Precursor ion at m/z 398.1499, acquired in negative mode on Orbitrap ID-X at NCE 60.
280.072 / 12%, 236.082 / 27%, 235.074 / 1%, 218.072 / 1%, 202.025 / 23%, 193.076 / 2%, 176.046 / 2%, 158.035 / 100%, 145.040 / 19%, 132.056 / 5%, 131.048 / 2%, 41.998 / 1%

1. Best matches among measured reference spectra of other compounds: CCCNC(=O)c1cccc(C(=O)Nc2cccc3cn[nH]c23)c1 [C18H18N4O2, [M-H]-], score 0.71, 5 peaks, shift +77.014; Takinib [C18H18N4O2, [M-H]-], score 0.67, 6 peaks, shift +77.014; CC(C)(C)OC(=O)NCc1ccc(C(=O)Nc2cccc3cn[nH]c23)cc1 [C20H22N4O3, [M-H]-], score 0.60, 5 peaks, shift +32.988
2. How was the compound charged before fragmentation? [M-H]-
3. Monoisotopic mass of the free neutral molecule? 399.1583
4. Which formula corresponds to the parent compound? C24H21N3O3
5. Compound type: Organoheterocyclic compounds / Benzimidazoles
6. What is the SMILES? O=C(O)c1ccc2c(c1)nc(NC(=O)c1ccccc1)n2CCCc1ccccc1
